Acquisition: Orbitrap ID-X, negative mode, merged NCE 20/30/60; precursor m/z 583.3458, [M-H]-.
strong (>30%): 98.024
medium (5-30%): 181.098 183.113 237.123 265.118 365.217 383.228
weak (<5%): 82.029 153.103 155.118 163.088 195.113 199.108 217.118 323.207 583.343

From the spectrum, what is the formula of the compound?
C27H48N6O8
What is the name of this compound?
dehydroxynocardamine
Which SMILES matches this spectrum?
C1CCCCNC(=O)CCC(=O)NCCCCCN(O)C(=O)CCC(=O)NCCCCCN(O)C(=O)CCC(=O)N1
Known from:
Streptomyces lividans
